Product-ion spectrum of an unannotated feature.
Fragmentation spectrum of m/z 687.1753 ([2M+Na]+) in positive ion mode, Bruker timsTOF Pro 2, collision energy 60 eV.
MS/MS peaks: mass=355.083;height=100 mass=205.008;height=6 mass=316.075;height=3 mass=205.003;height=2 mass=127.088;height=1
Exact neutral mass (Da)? 332.0928. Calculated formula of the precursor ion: C34H34Cl2N4NaO6+. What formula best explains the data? C17H17ClN2O3. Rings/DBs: 10. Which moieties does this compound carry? amide, benzene ring, piperidine, furan, aryl chloride. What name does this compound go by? 1-[5-(2-chlorophenyl)furan-2-carbonyl]piperidine-3-carboxamide. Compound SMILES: NC(=O)C1CCCN(C(=O)c2ccc(-c3ccccc3Cl)o2)C1.
